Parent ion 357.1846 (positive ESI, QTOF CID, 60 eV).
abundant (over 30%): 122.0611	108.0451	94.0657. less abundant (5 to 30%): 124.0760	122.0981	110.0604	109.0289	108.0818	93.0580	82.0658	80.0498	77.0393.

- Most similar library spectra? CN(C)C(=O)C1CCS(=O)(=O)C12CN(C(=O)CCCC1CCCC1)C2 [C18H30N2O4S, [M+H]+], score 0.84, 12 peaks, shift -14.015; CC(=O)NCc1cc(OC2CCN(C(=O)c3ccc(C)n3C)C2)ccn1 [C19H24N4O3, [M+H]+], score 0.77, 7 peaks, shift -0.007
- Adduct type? [M+H]+
- Neutral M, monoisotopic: 356.1770
- Assigned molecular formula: C17H28N2O4S
- Please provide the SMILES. CN(C)C(=O)C1CCS(=O)(=O)C12CN(C(=O)CC1CC(C)(C)C1)C2
- Name: 2-[2-(3,3-dimethylcyclobutyl)acetyl]-N,N-dimethyl-5,5-dioxo-5lambda6-thia-2-azaspiro[3.4]octane-8-carboxamide
